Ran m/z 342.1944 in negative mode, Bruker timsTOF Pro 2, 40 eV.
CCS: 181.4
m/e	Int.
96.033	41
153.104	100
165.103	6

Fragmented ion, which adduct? [M-H]-. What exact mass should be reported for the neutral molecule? 343.2008. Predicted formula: C18H25N5O2. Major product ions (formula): 165.103 C9H13N2O-, 153.104 C8H13N2O-. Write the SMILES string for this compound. CC(C)Cn1[nH]c(CC(=O)N2CCCC(c3ncccn3)C2)cc1=O.
